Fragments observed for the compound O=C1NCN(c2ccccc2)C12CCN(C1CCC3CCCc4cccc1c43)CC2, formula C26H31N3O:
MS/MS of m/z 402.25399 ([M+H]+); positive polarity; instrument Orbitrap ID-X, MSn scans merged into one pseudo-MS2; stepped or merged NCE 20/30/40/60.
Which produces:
major [>30%] at m/z 98.06008 [C5H8NO+]	127.08664 [C6H11N2O+]	128.06216 [C10H8+]	171.11711 [C13H15+]	232.14487 [C13H18N3O+].
moderate [5-30%] at m/z 44.01320 [CH2NO+]	55.05430 [C4H7+]	83.04917 [C5H7O+]	102.04648 [C8H6+]	110.06010 [C6H8NO+]	115.05432 [C9H7+]	129.06995 [C10H9+]	130.07781 [C10H10+]	141.07002 [C11H9+]	143.08566 [C11H11+].
minor [<5%] at m/z 53.03866 [C4H5+]	70.06517 [C4H8N+]	78.04646 [C6H6+]	82.06517 [C5H8N+]	145.06494 [C10H9O+].
